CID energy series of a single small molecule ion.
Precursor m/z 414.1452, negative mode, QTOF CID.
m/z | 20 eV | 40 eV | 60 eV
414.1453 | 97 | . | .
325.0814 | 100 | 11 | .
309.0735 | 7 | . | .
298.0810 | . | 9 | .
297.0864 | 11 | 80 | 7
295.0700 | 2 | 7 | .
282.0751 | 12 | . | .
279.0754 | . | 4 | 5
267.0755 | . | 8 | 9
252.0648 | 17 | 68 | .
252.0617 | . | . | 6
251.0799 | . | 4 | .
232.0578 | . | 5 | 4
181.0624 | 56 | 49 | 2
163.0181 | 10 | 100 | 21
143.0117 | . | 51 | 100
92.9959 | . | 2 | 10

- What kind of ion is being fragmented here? [M-H]-
- What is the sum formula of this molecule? C19H21F4N3O3
- Write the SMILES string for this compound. c1(C(=O)NC(c2nc(C(C)C)no2)C2CCOCC2)cc(C(F)(F)F)ccc1F
